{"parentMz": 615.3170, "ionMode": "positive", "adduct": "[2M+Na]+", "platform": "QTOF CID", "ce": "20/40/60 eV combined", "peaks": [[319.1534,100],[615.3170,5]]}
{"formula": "C17H20N4O"}
